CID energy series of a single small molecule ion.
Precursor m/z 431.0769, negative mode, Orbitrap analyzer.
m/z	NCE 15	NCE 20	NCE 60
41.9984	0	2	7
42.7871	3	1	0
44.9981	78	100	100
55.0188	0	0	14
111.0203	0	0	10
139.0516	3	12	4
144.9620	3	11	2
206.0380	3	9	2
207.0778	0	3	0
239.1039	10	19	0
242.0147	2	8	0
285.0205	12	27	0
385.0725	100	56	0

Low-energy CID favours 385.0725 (C17H19Cl2N2O4-), whereas high-energy CID favours 44.9981 (CHO2-).
{"adduct": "[M+HCOO]-", "formula": "C17H20Cl2N2O4", "smiles": "COC(=O)C(C)CNC(=O)C1CCCN1C(=O)c1cc(Cl)cc(Cl)c1"}
